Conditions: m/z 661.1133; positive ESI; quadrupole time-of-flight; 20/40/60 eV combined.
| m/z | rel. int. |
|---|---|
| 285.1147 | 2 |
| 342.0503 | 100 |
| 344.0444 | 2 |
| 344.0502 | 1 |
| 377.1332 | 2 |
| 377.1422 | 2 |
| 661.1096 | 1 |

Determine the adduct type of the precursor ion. [2M+Na]+
Enter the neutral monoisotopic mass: 319.0611
Formula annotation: C16H14ClNO4
Give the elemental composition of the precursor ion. C32H28Cl2N2NaO8+
Major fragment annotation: 342.0503 C16H14ClNNaO4+
